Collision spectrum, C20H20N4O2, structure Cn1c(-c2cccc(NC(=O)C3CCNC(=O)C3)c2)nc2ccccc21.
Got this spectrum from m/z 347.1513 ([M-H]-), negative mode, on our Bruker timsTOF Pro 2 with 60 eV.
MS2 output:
92.051 5 C6H6N-
180.070 44
206.070 4 C13H8N3-
207.081 100
219.079 2
220.088 47 C14H10N3-
222.103 21 C14H12N3-
274.095 4
